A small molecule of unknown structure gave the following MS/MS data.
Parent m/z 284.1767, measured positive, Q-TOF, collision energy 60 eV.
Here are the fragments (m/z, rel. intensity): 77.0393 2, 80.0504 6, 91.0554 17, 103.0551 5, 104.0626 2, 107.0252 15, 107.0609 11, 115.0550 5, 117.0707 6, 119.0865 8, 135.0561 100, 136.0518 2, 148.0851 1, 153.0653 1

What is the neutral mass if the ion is [M+H]+? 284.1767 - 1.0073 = 283.1694 Da.
Note: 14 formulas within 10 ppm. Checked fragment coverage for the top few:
C14H22FN3O2 -0.6 ppm, 96%
C9H23ClFN7 +2.4 ppm, 66%
C17H21N3O +3.4 ppm, 99%
C14H25N3OS -8.5 ppm, 96%
Fragment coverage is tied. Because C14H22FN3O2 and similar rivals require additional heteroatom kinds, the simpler C17H21N3O is chosen (+3.4 ppm; RDBE 9).
Candidate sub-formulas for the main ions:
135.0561 C7H7N2O+, loss of C10H15N
119.0865 C9H11+, loss of C8H11N3O
117.0707 C9H9+, loss of C8H13N3O
115.0550 C9H7+, loss of C8H15N3O
107.0609 C6H7N2+, loss of C11H15NO
107.0252 C5H3N2O+, loss of C12H19N
103.0551 C8H7+, loss of C9H15N3O
91.0554 C7H7+, loss of C10H15N3O; benzyl/tropylium
The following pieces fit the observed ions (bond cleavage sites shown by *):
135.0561 *C(=O)c1cn2c(n1)CCC2
119.0865 *C(C)c1ccccc1C
117.0707 *C(C)c1ccccc1C
107.0609 *c1cn2c(n1)CCC2
Verdict: N-methyl-N-[1-(2-methylphenyl)ethyl]-5H,6H,7H-pyrrolo[1,2-a]imidazole-2-carboxamide, formula C17H21N3O, SMILES Cc1ccccc1C(C)N(C)C(=O)c1cn2c(n1)CCC2.
